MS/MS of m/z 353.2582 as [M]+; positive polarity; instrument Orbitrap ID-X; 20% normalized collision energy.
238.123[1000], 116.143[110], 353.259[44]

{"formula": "C23H33N2O+", "class": "Benzene and substituted derivatives / Diphenylmethanes", "groups": "amide; quaternary ammonium; benzene ring", "smiles": "CC(C)[N+](C)(CCC(C(N)=O)(c1ccccc1)c1ccccc1)C(C)C", "name": "isopropamide"}
